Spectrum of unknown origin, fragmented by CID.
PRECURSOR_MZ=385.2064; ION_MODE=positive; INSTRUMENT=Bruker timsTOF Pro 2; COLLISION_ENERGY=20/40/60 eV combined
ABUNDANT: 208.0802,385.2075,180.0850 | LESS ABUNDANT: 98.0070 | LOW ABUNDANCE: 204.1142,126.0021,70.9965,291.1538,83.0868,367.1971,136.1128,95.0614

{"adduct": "[M+H]+", "formula": "C21H28N4OS", "smiles": "Cc1nc(C2CCCCC2)sc1C(=O)N1CCC(Nc2ccccn2)CC1", "name": "N-[1-(2-cyclohexyl-4-methyl-1,3-thiazole-5-carbonyl)piperidin-4-yl]pyridin-2-amine"}
